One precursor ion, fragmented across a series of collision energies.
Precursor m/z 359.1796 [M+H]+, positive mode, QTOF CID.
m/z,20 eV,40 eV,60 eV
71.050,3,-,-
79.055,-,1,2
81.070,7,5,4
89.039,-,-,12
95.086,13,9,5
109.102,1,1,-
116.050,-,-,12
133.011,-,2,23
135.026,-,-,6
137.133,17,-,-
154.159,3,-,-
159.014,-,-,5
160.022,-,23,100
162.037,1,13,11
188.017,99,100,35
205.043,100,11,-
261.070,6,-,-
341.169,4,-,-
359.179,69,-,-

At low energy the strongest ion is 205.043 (C10H9N2OS+), but at high energy 160.022 (C9H6NS+) outgrows it.
{"fragments": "205.043 C10H9N2OS+, 188.017 C10H6NOS+, 162.037 C9H8NS+, 160.022 C9H6NS+, 137.133 C10H17+, 116.050 C8H6N+, 95.086 C7H11+, 89.039 C7H5+", "formula": "C20H26N2O2S", "smiles": "CCC(CC)C1CC(NC(=O)c2ccc(-c3cscn3)cc2)CCO1"}
